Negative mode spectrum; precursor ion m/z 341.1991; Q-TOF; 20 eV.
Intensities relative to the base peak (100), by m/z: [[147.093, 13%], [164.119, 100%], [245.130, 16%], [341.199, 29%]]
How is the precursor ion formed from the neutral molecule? [M-H]-
State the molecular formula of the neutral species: C19H26N4O2
Annotated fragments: 245.130 C14H17N2O2-, 164.119 C9H14N3-, 147.093 C9H11N2-
What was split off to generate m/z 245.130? C5H8N2
Groups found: methoxy, urea, benzene ring, pyrrolidine, pyrazole
Can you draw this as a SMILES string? COc1ccc(CNC(=O)N2CCCC2c2c(C)n[nH]c2C)cc1C
